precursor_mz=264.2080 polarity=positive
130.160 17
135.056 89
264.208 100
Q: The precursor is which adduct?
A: [M+H]+
Q: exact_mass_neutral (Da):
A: 263.1998
Q: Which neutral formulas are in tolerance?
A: C15H25N3O (+3.7 ppm), C12H29N3OS (-9.2 ppm), C8H22FN9 (+9.5 ppm); 6 CHNOPSFCl formulas within 10 ppm
Q: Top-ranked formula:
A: C15H25N3O
Q: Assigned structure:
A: C(C(C)C)N(CC(C)C)C(=O)NCc1cccnc1
Q: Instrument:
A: Bruker timsTOF Pro 2
Q: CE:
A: 20 eV
